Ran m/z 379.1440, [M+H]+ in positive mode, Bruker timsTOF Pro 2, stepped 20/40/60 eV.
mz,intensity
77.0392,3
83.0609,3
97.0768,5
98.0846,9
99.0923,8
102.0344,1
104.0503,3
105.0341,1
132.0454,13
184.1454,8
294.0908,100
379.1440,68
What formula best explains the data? C17H22N4O4S. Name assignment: 2-{4-[(1,2-benzoxazol-3-yl)methanesulfonyl]piperazin-1-yl}-N-cyclopropylacetamide. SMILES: S(=O)(=O)(Cc1noc2ccccc12)N1CCN(CC(=O)NC2CC2)CC1.
